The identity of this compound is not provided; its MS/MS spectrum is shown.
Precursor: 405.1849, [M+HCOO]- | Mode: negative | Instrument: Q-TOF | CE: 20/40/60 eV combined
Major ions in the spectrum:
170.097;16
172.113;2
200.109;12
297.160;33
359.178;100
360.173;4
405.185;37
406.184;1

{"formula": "C20H28N2O2S", "smiles": "CCSC1(CNC(=O)NC2c3ccccc3CC23CCOCC3)CC1", "name": "1-{1,3-dihydrospiro[indene-2,4'-oxan]-3-yl}-3-{[1-(ethylsulfanyl)cyclopropyl]methyl}urea"}
